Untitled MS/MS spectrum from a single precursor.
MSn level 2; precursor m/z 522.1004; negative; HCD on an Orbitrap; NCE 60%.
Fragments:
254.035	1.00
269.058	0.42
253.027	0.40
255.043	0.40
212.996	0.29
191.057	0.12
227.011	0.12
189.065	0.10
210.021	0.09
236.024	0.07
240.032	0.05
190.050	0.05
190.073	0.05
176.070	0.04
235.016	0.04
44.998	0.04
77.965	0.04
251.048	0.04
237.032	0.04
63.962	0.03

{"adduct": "[M+HCOO]-", "neutral_mass": "477.1028", "formula": "C21H23N3O6S2", "rdbe": "12", "groups": "lactam; methoxy; sulfonamide; benzene ring; indole", "smiles": "COc1ccc(N2C(=O)C(C)CS2(=O)=O)cc1S(=O)(=O)NCCc1c[nH]c2ccccc12"}
